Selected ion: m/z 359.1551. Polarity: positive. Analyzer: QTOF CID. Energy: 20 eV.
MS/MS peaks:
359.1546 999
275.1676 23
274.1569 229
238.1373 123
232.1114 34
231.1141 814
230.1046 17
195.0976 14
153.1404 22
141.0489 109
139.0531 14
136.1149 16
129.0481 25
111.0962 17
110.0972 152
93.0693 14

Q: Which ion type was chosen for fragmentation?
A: [M+H]+
Q: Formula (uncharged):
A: C18H22N4O2S
Q: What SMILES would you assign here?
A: CN(Cc1nccs1)C1CC12CCN(C(=O)c1ncccc1O)CC2
Q: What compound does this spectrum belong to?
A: 2-(1-{methyl[(1,3-thiazol-2-yl)methyl]amino}-6-azaspiro[2.5]octane-6-carbonyl)pyridin-3-ol
